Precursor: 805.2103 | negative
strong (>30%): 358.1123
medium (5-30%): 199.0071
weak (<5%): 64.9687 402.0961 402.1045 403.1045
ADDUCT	[2M-H]-
FORMULA	C20H21NO6S
SMILES	O=C(O)C1(c2ccccc2)CCN(S(=O)(=O)c2ccc3c(c2)OCCO3)CC1
INSTRUMENT	Bruker timsTOF Pro 2
COLLISION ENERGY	40 eV
CCS	262.6
